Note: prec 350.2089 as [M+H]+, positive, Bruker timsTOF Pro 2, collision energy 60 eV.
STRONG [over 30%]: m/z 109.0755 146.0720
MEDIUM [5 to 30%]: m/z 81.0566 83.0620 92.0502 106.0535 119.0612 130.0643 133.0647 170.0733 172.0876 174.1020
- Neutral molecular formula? C19H23N7
- Exercise: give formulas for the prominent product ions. 174.1020 C10H12N3+, 172.0876 C10H10N3+, 146.0720 C8H8N3+, 133.0647 C7H7N3+, 130.0643 C9H8N+, 109.0755 C6H9N2+, 106.0535 C6H6N2+, 83.0620 C4H7N2+
- SMILES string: Cc1cc(CNc2nc3ccccc3n2CCCn2ccnc2)n(C)n1
